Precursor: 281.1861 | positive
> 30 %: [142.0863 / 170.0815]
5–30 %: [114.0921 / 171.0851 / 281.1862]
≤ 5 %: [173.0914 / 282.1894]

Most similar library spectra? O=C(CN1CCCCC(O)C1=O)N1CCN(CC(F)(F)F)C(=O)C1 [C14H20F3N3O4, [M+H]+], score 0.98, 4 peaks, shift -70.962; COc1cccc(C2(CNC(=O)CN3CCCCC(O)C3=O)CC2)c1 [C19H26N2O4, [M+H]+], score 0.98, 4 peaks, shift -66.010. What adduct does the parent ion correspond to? [M+H]+. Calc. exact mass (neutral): 280.1787. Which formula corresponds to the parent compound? C15H24N2O3. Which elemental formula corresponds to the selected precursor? C15H25N2O3+. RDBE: 5. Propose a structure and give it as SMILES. C(=O)(CN1CCCCC(O)C1=O)NCC1=CCCCC1. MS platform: Bruker timsTOF Pro 2. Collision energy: 20 eV. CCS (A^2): 167.9.
